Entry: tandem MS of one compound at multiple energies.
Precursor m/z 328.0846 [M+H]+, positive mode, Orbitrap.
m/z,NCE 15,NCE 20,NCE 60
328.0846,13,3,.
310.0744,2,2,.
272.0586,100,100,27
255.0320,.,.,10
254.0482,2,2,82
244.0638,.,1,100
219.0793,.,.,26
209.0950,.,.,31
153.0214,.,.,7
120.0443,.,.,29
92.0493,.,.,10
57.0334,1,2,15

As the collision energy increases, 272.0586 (C14H11ClN3O+) gives way to 244.0638 (C13H11ClN3+) as the dominant ion.
fragments	272.0586 C14H11ClN3O+; 254.0482 C14H9ClN3+; 244.0638 C13H11ClN3+; 120.0443 C7H6NO+; 57.0334 C3H5O+
formula	C17H14ClN3O2
smiles	CCC(=O)Nc1ccccc1-c1nc2cc(Cl)ccc2[nH]c1=O
